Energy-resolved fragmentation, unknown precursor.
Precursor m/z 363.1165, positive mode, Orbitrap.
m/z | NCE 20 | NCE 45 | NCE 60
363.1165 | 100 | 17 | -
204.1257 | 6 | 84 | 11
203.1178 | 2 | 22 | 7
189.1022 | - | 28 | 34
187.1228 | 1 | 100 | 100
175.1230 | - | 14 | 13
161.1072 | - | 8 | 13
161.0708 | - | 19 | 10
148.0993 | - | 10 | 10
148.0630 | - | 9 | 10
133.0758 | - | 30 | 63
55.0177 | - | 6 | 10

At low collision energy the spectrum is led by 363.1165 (C18H20FN2O3S+); at high energy, 187.1228 (C12H15N2+) takes over.
1. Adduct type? [M+H]+
2. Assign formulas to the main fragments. 204.1257 C12H16N2O+; 203.1178 C12H15N2O+; 189.1022 C11H13N2O+; 187.1228 C12H15N2+; 175.1230 C11H15N2+; 161.1072 C10H13N2+; 161.0708 C9H9N2O+; 148.0993 C9H12N2+
3. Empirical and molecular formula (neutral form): C18H19FN2O3S
4. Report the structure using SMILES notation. Cc1ccc(NS(=O)(=O)c2ccc(F)cc2)cc1N1CCCCC1=O
